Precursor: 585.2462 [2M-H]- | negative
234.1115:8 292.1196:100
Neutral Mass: 293.1263
Formula: C15H19NO5
Precursor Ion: C30H37N2O10-
Fragments: 292.1196 C15H18NO5-, 234.1115 C13H16NO3-
Smiles: C1(NC(=O)c2ccc(OCC(=O)O)cc2)CCCC1OC
Name: rac-2-(4-{[(1R,2R)-2-methoxycyclopentyl]carbamoyl}phenoxy)acetic acid
Instrument: Bruker timsTOF Pro 2
Collision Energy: 20 eV
Ccs: 227.4
